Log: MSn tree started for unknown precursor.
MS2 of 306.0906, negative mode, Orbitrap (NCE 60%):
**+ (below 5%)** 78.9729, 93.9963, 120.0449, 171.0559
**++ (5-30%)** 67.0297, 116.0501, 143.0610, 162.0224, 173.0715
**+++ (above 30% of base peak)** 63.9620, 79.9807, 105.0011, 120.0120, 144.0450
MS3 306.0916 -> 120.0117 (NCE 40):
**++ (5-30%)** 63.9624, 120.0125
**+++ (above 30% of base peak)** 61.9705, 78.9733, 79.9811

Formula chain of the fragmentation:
C14H16N3O3S- -(C11H10N2O)-> C3H6NO2S-
{"adduct": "[M-H]-", "formula": "C14H17N3O3S", "smiles": "O=S(=O)(NCC(O)c1ccc(-n2cccn2)cc1)C1CC1", "name": "N-{2-hydroxy-2-[4-(1H-pyrazol-1-yl)phenyl]ethyl}cyclopropanesulfonamide"}
